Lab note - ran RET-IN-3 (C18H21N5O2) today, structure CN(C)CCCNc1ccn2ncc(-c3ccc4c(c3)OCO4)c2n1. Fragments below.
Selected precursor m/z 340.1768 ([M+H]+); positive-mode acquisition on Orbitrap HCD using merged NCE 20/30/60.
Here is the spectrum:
Peak  M/Z  Abundance  Ion
1  58.065  20  C3H8N+
2  86.096  15  C5H12N+
3  209.083  43  C12H9N4+
4  210.067  4  C12H8N3O+
5  237.078  33  C13H9N4O+
6  237.113  3  C14H13N4+
7  239.093  6  C13H11N4O+
8  254.080  5  C13H10N4O2+
9  267.088  23  C14H11N4O2+
10  295.120  100  C16H15N4O2+
11  340.177  17  C18H22N5O2+
